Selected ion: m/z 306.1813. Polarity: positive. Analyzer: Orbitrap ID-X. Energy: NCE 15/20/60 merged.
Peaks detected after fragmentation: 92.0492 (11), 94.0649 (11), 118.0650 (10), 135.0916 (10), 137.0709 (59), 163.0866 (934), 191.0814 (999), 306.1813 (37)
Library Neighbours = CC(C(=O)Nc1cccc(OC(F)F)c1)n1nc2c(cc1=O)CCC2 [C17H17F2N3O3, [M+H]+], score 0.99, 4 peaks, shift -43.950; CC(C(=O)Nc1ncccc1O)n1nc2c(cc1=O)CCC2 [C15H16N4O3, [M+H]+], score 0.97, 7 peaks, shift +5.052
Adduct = [M+H]+
Formula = C16H23N3O3
Fragments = 191.0814 C10H11N2O2+, 163.0866 C9H11N2O+, 137.0709 C7H9N2O+
Smiles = CC(C(=O)NCC1CCOCC1)n1nc2c(cc1=O)CCC2
